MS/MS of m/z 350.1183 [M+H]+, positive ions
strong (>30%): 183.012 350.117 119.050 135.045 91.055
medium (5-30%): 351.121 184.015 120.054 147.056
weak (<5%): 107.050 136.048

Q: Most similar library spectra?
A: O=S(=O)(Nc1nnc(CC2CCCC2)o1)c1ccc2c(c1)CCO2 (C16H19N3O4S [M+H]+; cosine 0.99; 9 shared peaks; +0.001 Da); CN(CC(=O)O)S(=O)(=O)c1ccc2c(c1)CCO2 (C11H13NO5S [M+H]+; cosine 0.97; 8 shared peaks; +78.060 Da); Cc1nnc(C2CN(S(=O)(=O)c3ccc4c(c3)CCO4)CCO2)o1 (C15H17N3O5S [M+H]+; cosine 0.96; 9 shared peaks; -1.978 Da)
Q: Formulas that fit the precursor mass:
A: C13H26ClF2NOS2 (-0.6 ppm), C16H19N3O4S (+4.0 ppm), C17H20NO5P (+8.9 ppm); 85 CHNOPSFCl formulas within 10 ppm
Q: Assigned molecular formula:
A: C16H19N3O4S
Q: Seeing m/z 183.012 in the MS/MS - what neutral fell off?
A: C8H13N3O
Q: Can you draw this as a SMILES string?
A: O=S(=O)(Nc1nnc(C2CCCCC2)o1)c1ccc2c(c1)CCO2
Q: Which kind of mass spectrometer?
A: Bruker timsTOF Pro 2
Q: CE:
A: 20/40/60 eV combined
Q: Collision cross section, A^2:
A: 185.2
